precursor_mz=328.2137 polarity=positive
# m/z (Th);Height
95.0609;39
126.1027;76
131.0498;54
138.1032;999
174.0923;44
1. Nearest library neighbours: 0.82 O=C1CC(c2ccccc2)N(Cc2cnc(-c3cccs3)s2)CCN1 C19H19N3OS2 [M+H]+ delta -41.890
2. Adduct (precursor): [M+H]+
3. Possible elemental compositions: C18H25N5O (+1.6 ppm), C16H30N3O2P (-3.5 ppm), C17H29NO5 (+5.7 ppm); 18 CHNOPSFCl formulas within 10 ppm
4. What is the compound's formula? C18H25N5O
5. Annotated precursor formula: C18H26N5O+
6. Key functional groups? lactam; tertiary amine; benzene ring; imidazole
7. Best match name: 1-{[2-(dimethylamino)-1-methyl-1H-imidazol-5-yl]methyl}-7-phenyl-1,4-diazepan-5-one
8. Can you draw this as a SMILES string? CN(C)c1ncc(CN2CCNC(=O)CC2c2ccccc2)n1C
9. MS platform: Bruker timsTOF Pro 2
10. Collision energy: 40 eV
11. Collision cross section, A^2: 175.9
